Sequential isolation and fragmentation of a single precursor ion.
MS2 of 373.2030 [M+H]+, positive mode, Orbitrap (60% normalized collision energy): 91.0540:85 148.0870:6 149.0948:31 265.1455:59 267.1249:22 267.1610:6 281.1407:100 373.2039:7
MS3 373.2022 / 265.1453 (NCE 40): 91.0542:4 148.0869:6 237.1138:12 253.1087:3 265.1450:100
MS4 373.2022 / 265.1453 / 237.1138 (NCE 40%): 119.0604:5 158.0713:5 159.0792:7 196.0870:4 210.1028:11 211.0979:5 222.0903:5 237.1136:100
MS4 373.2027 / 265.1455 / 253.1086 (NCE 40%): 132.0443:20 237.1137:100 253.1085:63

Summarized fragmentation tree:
C23H25N4O+, minus C7H8O gives C16H17N4+, minus C2H4 gives C14H13N4+
Which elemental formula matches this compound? C23H24N4O
Best-matching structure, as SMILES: c1ccc(CNc2nc(N3CCOc4ccccc43)nc3c2CCCC3)cc1
